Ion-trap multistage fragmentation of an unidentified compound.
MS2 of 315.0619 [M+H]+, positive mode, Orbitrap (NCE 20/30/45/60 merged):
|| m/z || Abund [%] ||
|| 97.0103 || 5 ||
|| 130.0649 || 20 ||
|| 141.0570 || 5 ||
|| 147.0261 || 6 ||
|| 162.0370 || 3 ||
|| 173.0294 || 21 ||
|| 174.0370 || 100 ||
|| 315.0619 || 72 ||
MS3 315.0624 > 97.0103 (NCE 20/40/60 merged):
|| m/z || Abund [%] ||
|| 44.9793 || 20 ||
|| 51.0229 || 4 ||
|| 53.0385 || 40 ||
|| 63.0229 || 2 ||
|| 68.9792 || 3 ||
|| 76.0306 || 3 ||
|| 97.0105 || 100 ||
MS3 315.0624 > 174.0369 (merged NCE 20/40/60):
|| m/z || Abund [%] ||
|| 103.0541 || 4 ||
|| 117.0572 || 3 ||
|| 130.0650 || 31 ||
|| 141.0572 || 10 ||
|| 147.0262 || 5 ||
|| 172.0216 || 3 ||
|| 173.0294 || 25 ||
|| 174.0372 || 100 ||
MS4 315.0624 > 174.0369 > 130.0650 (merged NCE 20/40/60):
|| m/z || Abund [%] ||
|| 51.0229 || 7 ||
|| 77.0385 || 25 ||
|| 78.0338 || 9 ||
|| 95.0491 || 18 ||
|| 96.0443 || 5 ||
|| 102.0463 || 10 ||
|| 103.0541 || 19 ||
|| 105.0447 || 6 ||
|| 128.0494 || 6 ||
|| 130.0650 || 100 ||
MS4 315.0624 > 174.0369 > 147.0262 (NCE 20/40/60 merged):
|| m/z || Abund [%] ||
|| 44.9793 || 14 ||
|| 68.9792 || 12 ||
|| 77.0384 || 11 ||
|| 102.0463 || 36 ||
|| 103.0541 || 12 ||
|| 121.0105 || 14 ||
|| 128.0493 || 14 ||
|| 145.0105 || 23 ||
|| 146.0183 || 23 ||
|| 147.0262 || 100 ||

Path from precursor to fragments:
C16H15N2OS2+ -(C11H10N2OS)-> C5H5S+
C16H15N2OS2+ -(C6H7NOS)-> C10H8NS+ -(CS)-> C9H8N+
C16H15N2OS2+ -(C6H7NOS)-> C10H8NS+ -(CHN)-> C9H7S+
{"formula": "C16H14N2OS2", "smiles": "O=C(Cc1cccs1)NCc1cccnc1-c1ccsc1"}
